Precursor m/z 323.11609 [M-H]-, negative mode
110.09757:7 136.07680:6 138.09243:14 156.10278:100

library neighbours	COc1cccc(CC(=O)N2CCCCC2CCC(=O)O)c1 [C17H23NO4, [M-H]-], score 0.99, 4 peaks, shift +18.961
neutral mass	324.1241
candidate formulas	C16H21ClN2O3 (-2.2 ppm), C10H21F4N2O3P (+2.4 ppm), C16H24Cl2F2 (+3.3 ppm), C11H18F2N4O5 (-3.6 ppm), C9H17F5N4O3 (+4.0 ppm); 24 CHNOPSFCl formulas within 5 ppm
formula	C16H21ClN2O3
groups	carboxylic acid, urea, benzene ring, piperidine, aryl chloride
smiles	O=C(O)CCC1CCCCN1C(=O)NCc1cccc(Cl)c1
instrument	Orbitrap ID-X, MSn scans merged into one pseudo-MS2
collision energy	NCE 20/30/40/60 merged
